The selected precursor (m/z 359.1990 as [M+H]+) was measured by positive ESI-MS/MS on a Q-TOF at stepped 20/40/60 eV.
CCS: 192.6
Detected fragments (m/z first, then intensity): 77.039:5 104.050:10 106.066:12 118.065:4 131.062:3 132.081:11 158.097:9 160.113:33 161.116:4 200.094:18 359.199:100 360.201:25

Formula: C21H22N6
Smiles: Cc1nnc2c3ccccc3c(NC3CCN(c4ccccc4)CC3)nn12
